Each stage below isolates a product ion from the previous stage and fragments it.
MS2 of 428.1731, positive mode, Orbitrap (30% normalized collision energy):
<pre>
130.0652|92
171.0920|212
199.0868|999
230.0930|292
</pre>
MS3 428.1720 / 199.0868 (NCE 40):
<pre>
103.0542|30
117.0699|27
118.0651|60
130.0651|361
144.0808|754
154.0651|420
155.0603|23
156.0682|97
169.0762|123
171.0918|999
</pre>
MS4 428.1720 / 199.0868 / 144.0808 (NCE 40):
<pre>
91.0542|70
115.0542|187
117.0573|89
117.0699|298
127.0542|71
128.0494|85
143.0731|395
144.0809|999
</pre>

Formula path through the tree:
C24H22N5O3+, minus C12H11N3O2 gives C12H11N2O+, minus C2HNO gives C10H10N+
Q: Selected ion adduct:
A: [M+H-H2O]+
Q: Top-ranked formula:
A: C24H23N5O4
Q: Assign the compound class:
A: Diazanaphthalenes / Benzodiazines
Q: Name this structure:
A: Fumiquinazoline a
Q: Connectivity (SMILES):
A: c1cccc2c1N1C(=O)C(C)NC1C2(O)CC1C(=O)NC(C)c2nc3ccccc3c(=O)n21
Q: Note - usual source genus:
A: Aspergillus
